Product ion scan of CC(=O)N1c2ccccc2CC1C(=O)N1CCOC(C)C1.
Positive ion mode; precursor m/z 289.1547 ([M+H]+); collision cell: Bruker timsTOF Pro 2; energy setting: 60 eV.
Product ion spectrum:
m/z, I(rel), Ion
91.052, 0.06, 
91.055, 0.17, C7H7+
118.065, 1.00, C8H8N+
CCS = 162.6
